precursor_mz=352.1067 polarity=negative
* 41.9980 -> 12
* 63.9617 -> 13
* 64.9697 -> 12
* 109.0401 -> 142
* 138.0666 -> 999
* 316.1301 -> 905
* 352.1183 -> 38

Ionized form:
[M+Cl]-
What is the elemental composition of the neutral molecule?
C16H19N3O4
Determine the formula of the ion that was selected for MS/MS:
C16H19ClN3O4-
Losses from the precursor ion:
ClH (hydrogen chloride) to 316.1301
What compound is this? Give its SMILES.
COc1ccc(CC(=O)NCc2nc(=O)cc(C)[nH]2)cc1OC
Instrument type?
Orbitrap ID-X
CE:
NCE 15/20/60 merged
